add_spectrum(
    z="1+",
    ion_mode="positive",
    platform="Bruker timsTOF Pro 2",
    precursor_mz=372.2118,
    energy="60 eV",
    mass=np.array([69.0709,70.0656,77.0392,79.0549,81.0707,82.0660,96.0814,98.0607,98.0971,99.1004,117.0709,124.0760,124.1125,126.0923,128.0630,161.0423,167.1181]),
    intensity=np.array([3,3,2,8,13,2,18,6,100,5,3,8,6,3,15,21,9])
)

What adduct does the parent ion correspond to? [M+H]+
Molecular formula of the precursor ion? C21H30N3OS+
Interpret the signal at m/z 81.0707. C6H9+
Which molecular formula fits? C21H29N3OS
Library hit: N-[2-(1-benzothiophen-3-yl)ethyl]-4-(pyrrolidin-1-yl)azepane-1-carboxamide
Inferred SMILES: O=C(NCCc1csc2ccccc12)N1CCCC(N2CCCC2)CC1
